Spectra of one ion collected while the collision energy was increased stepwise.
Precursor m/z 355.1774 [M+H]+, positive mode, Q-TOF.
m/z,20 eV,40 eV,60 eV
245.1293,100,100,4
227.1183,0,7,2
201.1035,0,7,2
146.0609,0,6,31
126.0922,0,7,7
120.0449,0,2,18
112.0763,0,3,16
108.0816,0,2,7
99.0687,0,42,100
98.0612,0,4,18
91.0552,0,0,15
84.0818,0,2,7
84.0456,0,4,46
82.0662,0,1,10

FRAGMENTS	245.1293 C14H17N2O2+, 146.0609 C9H8NO+, 120.0449 C7H6NO+, 112.0763 C6H10NO+, 98.0612 C5H8NO+, 91.0552 C7H7+, 84.0456 C4H6NO+
FORMULA	C19H22N4O3
SMILES	CC1OCCN(CCOc2ccccc2C#N)C1c1nc(C2CC2)no1
